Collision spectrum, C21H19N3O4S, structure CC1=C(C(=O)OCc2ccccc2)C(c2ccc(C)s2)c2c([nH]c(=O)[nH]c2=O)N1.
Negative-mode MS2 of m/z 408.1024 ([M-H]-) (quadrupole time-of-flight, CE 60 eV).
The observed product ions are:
# Tall, 30-100%
175.0391	174.0310 [C8H4N3O2-]	97.0119 [C5H5S-]
# Medium, 5-30%
132.0332
# Short, 0-5%
310.0839 [C16H12N3O4-]	267.0763 [C15H11N2O3-]
